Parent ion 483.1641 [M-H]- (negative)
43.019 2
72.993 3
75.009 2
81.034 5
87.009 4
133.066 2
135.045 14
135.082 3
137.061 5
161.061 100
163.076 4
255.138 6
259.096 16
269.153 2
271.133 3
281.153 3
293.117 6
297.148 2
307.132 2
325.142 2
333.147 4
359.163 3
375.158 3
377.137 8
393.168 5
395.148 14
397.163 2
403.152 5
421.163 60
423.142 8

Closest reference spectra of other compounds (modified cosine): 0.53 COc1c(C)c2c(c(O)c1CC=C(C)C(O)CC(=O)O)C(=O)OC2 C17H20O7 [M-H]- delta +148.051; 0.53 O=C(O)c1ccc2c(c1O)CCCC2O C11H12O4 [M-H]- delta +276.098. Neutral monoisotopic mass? 484.1733. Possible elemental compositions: C12H31ClFN8O7P (-2.5 ppm), C18H28F3N4O6P (+3.1 ppm), C26H28O9 (-4.0 ppm), C13H35ClFN8O2PS2 (-4.3 ppm); 174 CHNOPSFCl formulas within 5 ppm. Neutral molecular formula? C26H28O9. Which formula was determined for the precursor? C26H27O9-. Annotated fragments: 421.163 C25H25O6-; 395.148 C23H23O6-; 259.096 C15H15O4-; 161.061 C10H9O2-; 135.045 C8H7O2-. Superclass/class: Lipids and lipid-like molecules > Steroids and steroid derivatives > Steroid lactones. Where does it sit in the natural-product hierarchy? Terpenoids / Triterpenoids. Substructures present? lactone, ketone, furan, epoxide. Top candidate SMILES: CC1(C)OC2CC(=O)OCC23C1=C(O)C(=O)C1(C)C3CCC2(C)C(c3ccoc3)OC(=O)C3OC321. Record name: Limonin diosphenol. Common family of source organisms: Rutaceae. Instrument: Orbitrap ID-X. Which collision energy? NCE 30%.
